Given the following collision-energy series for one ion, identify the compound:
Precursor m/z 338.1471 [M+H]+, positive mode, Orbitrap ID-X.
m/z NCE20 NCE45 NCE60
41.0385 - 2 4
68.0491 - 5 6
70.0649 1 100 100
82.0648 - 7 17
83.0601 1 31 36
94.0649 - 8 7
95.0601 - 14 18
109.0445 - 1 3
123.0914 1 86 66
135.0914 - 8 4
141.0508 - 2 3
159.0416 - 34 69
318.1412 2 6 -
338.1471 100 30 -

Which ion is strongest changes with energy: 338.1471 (C17H19F3N3O+) at the low end, 70.0649 (C4H8N+) at the high end.
Elemental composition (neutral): C17H18F3N3O
Connectivity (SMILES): Cc1nccn1CC1CN(C(=O)Cc2cccc(C(F)(F)F)c2)C1
